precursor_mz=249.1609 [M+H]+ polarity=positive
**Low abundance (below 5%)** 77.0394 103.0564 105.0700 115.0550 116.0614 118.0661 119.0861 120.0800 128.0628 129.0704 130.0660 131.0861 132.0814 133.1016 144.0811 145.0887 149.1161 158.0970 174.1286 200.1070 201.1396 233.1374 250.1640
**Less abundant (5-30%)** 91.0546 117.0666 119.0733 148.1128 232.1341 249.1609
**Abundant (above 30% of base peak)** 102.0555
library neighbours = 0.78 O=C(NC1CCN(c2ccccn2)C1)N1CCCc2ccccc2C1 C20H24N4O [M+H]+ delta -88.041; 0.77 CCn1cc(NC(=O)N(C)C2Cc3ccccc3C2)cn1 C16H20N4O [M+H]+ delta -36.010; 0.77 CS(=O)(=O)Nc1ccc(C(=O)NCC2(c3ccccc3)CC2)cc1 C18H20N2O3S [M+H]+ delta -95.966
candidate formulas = C7H20N8S (+1.9 ppm), C14H20N2O2 (+4.6 ppm), C11H24N2O2S (-9.0 ppm); 8 CHNOPSFCl formulas within 10 ppm
formula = C14H20N2O2
fragments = 232.1341 C14H18NO2+; 148.1128 C10H14N+; 119.0733 C8H9N+; 102.0555 C4H8NO2+; 91.0546 C7H7+
smiles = CCc1ccc(C2CN(C(=O)CO)CCN2)cc1
instrument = Bruker timsTOF Pro 2
collision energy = 20/40/60 eV combined
